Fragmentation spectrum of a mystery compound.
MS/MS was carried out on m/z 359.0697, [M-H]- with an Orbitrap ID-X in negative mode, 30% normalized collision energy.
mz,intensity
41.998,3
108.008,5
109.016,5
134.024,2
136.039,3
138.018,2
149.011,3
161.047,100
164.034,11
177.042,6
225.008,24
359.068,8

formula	C17H16N2O5S
name	6-(2,3-dihydro-4H-1,4-benzoxazin-4-ylsulfonyl)-2-methyl-2H-1,4-benzoxazin-3(4H)-one
smiles	CC1Oc2ccc(S(=O)(=O)N3CCOc4ccccc43)cc2NC1=O
